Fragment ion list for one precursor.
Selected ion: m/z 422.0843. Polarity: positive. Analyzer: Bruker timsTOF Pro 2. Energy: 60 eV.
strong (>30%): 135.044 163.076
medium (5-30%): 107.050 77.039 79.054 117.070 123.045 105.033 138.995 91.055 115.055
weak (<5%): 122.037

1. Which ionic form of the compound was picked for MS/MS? [M+H]+
2. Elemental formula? C20H20ClNO5S
3. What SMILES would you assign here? O=C(NCc1cccc2c1OCCCO2)C1(S(=O)(=O)c2ccc(Cl)cc2)CC1
